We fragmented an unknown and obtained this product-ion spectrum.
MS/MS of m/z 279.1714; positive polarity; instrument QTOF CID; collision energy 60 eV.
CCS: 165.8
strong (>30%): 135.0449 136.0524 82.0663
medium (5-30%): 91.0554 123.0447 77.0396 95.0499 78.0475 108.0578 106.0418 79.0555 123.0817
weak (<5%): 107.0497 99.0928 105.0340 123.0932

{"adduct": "[M+H]+", "formula": "C15H22N2O3", "smiles": "c1c(C)ccc(OCC(=O)N2CCCNCC2)c1OC"}
